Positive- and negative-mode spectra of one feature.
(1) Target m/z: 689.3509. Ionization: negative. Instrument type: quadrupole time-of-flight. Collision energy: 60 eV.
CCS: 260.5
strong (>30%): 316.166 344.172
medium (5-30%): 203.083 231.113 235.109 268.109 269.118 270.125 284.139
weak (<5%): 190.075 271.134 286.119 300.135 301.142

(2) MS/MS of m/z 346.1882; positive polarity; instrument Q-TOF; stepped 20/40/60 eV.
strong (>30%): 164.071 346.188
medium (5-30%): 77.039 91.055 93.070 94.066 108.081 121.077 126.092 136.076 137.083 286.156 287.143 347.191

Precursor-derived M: 345.1791 from 689.3509 as [2M-H]-, 345.1809 from 346.1882 as [M+H]+.
What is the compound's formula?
C17H23N5O3
What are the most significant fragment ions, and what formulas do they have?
from the [2M-H]- precursor, 344.172 C17H22N5O3-, 235.109 C12H15N2O3-, 231.113 C13H15N2O2-, 203.083 C11H11N2O2-
Compound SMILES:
COC1CN(C(=O)c2cc(O)nc(C(C)C)c2)CC1c1cn(C)nn1
